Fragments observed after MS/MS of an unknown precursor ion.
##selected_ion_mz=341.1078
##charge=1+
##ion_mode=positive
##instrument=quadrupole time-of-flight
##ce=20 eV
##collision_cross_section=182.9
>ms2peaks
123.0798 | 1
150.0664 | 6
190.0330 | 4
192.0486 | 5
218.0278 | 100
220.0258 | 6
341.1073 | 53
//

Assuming [M+H]+, what neutral mass results? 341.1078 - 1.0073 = 340.1005 Da.
Taking C17H16N4O2S from the 88 candidates at 10 ppm (+3.3 ppm error, RDBE 12).
Explaining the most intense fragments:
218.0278 C11H8NO2S+, loss of C6H9N3
192.0486 C10H10NOS+, loss of C7H7N3O
190.0330 C10H8NOS+, loss of C7H9N3O
150.0664 C7H8N3O+, loss of C10H9NOS
Result: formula C17H16N4O2S, SMILES COc1ccc(-c2ncc(C(=O)N(C)Cc3cnccn3)s2)cc1
